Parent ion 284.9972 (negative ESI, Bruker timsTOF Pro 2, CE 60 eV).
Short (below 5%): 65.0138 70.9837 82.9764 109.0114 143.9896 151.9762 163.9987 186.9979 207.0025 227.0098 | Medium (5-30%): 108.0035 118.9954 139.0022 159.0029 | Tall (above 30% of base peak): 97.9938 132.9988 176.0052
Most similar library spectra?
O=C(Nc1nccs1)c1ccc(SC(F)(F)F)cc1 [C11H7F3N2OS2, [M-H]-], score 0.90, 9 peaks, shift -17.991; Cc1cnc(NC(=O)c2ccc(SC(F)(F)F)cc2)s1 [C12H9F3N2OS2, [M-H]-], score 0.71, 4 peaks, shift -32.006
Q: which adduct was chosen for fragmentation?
[M-H]-
Chemical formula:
C11H8F2N2OS2
Best-matching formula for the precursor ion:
C11H7F2N2OS2-
If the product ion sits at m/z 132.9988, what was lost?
C4H4F2NOS
SMILES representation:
O=C(Nc1nccs1)c1ccc(SC(F)F)cc1
